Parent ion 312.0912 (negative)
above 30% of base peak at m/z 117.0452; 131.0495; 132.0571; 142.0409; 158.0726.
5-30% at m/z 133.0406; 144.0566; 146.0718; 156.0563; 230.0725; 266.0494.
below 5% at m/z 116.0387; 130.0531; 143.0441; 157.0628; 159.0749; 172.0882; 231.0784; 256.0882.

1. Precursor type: [M-H]-
2. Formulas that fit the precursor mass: C17H16ClN3O (+0.9 ppm), C16H16N3O2P (+1.5 ppm), C8H20N5O4PS (+3.6 ppm), C13H20N3O2PS (-9.3 ppm); 46 CHNOPSFCl formulas within 10 ppm
3. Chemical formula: C17H16ClN3O
4. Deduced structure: Clc1ccccc1C1CN(c2nc3ccccc3[nH]2)CCO1
5. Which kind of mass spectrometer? Bruker timsTOF Pro 2
6. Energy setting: 60 eV
7. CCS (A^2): 176.2
